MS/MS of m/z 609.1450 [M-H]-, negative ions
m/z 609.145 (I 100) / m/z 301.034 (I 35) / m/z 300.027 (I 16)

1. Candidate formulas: C27H30O16 (-1.8 ppm), C29H33ClF2N2O4S2 (-2.6 ppm), C20H35Cl2F6N4O2PS (+3.8 ppm); 505 CHNOPSFCl formulas within 5 ppm
2. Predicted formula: C27H30O16
3. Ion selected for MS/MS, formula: C27H29O16-
4. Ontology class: Flavonoid glycosides
5. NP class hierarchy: Shikimates and Phenylpropanoids; Flavonoids
6. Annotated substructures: phenol, alcohol, glycoside, benzene ring
7. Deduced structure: O1C(COC2OC(C)C(O)C(O)C2O)C(O)C(O)C(O)C1Oc1c(-c2ccc(O)c(O)c2)oc2cc(O)cc(O)c2c1=O
8. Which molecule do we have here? RUTIN
9. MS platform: Orbitrap ID-X
10. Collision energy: NCE 20
